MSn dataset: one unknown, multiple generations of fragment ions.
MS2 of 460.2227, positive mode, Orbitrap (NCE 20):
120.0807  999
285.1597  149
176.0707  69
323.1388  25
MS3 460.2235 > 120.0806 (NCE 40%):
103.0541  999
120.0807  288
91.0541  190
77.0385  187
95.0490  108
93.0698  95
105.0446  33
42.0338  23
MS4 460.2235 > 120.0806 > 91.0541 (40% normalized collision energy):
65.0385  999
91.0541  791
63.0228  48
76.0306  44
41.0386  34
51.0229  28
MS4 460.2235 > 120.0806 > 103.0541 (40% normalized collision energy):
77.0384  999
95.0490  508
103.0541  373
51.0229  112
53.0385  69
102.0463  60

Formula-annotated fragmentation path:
C27H30N3O4+ -(C19H20N2O4)-> C8H10N+ -(CH3N)-> C7H7+
C27H30N3O4+ -(C19H20N2O4)-> C8H10N+ -(H3N)-> C8H7+
Adduct: [M+H]+
Formula: C27H29N3O4
Smiles: c1ccccc1CC(NC(=O)CNC(=O)c1ccc(C)cc1)C(=O)Nc1ccc(OCC)cc1
